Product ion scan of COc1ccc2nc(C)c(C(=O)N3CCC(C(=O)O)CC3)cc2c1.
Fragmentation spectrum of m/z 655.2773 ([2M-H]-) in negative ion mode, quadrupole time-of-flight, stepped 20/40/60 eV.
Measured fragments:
172.077:94 283.144:87 327.135:999
Ion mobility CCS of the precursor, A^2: 251.6
